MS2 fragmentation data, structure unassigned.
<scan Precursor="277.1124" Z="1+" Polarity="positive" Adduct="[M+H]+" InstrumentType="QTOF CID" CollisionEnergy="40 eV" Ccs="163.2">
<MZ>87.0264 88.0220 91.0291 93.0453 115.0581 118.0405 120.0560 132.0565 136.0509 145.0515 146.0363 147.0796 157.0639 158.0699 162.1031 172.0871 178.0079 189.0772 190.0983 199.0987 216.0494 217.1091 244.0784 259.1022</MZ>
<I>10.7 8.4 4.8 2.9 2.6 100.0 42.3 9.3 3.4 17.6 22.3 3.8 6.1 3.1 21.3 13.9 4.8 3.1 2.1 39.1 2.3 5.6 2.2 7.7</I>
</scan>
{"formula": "C13H16N4OS", "smiles": "CC1(C)CN(C(=O)c2nccn3ccnc23)CCS1"}
